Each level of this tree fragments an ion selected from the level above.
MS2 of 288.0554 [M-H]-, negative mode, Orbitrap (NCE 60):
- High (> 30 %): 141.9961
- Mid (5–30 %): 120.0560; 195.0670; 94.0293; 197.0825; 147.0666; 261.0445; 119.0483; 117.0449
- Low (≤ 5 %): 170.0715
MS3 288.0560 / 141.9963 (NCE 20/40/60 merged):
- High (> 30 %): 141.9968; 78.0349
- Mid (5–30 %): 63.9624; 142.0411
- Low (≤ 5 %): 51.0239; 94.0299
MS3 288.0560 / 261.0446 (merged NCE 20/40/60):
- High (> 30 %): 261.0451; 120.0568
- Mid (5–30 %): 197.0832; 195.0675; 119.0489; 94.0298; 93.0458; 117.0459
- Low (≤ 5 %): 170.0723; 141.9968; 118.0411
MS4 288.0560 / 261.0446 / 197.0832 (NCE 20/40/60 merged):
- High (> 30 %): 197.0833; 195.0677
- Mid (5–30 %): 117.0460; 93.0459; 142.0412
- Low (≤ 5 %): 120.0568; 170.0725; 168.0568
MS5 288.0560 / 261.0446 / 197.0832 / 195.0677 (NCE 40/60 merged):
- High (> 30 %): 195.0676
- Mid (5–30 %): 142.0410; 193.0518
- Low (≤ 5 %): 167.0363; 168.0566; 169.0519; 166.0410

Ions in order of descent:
C12H10N5O2S-, minus C7H6N4 gives C5H4NO2S-
C12H10N5O2S-, minus CHN gives C11H9N4O2S-
Give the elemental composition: C12H11N5O2S. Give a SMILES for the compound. Cc1cnn2cc(NS(=O)(=O)c3cccnc3)cnc12.
